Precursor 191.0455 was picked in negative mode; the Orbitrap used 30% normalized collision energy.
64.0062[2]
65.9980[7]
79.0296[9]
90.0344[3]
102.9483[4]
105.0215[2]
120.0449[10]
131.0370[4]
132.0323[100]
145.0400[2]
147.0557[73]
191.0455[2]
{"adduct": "[M-H]-", "neutral_mass": "192.0535", "formula": "C9H8N2O3", "rdbe": "7", "smiles": "Cn1ncc2c(O)cc(C(=O)O)cc21"}
